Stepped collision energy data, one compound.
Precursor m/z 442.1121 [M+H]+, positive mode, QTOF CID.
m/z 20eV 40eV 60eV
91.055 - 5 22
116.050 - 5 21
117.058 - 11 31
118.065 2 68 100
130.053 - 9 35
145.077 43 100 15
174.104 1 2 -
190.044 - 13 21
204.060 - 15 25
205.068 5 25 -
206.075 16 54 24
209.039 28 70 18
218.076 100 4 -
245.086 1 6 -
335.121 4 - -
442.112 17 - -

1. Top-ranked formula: C19H19N7O2S2
2. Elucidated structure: Cc1ccccc1-c1nnc(SCc2nnnn2-c2ccc(S(C)(=O)=O)cc2)n1C
